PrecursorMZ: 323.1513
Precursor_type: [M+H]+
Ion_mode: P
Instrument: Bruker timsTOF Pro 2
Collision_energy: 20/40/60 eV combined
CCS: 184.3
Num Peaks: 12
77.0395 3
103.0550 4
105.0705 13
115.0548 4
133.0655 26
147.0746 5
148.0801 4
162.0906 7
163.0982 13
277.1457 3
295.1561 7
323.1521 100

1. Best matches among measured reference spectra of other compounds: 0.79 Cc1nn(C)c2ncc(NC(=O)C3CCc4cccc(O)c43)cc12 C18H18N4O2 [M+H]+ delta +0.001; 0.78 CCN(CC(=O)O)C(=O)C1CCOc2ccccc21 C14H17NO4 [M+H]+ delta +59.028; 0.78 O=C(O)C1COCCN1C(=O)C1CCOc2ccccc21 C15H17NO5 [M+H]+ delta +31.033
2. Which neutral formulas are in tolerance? C16H23N2O3P (-1.9 ppm), C18H18N4O2 (+3.3 ppm), C15H19F5N2 (-8.7 ppm); 37 CHNOPSFCl formulas within 10 ppm
3. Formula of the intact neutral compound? C18H18N4O2
4. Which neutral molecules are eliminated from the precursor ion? CO (carbon monoxide) to 295.1561
5. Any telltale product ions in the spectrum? 77.0395 = phenyl
6. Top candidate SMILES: Cc1nn(C)c2ncc(NC(=O)C3OCCc4ccccc43)cc12
7. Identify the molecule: N-{1,3-dimethyl-1H-pyrazolo[3,4-b]pyridin-5-yl}-3,4-dihydro-1H-2-benzopyran-1-carboxamide
